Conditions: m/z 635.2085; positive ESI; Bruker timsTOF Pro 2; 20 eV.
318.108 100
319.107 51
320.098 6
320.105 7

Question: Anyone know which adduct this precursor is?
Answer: [2M+H]+
Question: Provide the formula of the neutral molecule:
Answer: C16H16FN3OS
